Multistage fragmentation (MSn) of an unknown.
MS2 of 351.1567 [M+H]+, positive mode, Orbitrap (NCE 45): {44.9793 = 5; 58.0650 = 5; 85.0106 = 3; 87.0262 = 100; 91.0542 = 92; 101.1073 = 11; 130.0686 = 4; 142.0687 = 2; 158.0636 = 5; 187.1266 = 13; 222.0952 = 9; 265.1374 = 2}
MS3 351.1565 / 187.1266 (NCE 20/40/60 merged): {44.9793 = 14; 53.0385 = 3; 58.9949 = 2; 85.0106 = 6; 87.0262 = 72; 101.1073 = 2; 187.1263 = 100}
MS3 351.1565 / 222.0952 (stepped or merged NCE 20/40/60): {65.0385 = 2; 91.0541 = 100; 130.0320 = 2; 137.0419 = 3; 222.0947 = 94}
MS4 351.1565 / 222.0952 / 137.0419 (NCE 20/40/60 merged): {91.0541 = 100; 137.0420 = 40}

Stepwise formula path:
C18H27N2OS2+, minus C9H8OS gives C9H19N2S+
C18H27N2OS2+, minus C6H11NS gives C12H16NOS+, minus C4H7NO gives C8H9S+
FORMULA: C18H26N2OS2
NAME: 2-(benzylsulfanyl)-1-[4-(thiolan-3-yl)-1,4-diazepan-1-yl]ethan-1-one
SMILES: O=C(CSCc1ccccc1)N1CCCN(C2CCSC2)CC1
